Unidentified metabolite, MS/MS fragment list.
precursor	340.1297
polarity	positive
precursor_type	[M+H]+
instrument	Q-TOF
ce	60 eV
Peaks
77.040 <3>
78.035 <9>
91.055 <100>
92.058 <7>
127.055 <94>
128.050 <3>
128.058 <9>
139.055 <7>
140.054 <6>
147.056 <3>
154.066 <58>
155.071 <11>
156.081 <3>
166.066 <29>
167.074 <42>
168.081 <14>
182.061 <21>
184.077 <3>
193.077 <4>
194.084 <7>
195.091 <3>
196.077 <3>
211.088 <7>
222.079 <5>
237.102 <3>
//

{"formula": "C18H17N3O4", "smiles": "O=C(NC1CCN(Cc2ccccc2)C1=O)c1ccc(C(=O)O)nc1"}
